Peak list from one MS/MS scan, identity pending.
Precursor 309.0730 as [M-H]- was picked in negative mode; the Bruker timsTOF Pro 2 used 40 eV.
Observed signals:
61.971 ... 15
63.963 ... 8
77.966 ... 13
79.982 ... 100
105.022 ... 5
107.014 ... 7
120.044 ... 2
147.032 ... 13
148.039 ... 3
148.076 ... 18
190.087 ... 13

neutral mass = 310.0799
precursor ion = C11H15F2N2O4S-
fragments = 190.087 C11H12NO2-; 148.076 C9H10NO-; 107.014 C6H3O2-; 79.982 H2NO2S-; 77.966 NO2S-; 63.963 O2S-; 61.971 NOS-
formula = C11H16F2N2O4S
rdbe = 4
groups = amide; sulfonamide; furan
smiles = c1(C)oc(C(=O)N(CCC)CC(F)F)cc1S(N)(=O)=O
